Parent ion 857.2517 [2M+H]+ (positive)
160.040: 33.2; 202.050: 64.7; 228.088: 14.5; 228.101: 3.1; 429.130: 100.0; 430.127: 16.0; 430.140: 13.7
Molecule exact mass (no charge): 428.1233
Deduce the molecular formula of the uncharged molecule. C22H16N6O4
Determine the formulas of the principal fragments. 429.130 C22H17N6O4+; 228.088 C11H10N5O+; 202.050 C11H8NO3+; 160.040 C9H6NO2+
Functional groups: amide; imide; benzene ring; pyrazole; pyrimidine
Structure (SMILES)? O=C(CCN1C(=O)c2ccccc2C1=O)Nc1ccc(-n2ncc3c(=O)[nH]cnc32)cc1
Instrument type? Bruker timsTOF Pro 2
CE: 20/40/60 eV combined
CCS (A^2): 285.5
